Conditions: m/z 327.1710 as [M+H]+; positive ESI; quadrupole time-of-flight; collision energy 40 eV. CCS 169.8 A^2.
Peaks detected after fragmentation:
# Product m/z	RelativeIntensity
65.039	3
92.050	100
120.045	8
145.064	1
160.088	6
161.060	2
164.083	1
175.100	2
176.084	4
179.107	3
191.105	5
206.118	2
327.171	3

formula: C19H22N2O3
smiles: COc1cc2c(cc1OC)CCN(C(=O)c1cccc(C)n1)CC2
